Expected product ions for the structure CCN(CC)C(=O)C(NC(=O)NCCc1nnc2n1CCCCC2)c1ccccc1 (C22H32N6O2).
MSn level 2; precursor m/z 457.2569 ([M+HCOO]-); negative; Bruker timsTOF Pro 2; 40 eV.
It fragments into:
[
340.1667,0.04;
338.1633,1.00 "C18H20N5O2-";
311.1652,0.06;
310.1662,0.17 "C17H20N5O-";
248.1395,0.10 "C13H18N3O2-";
248.1349,0.06;
205.1339,0.11 "C12H17N2O-";
205.1311,0.06;
175.0498,0.43 "C9H7N2O2-";
150.1029,0.22 "C8H12N3-";
150.1001,0.07;
104.0509,0.08 "C7H6N-"
]
CCS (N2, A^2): 210.0
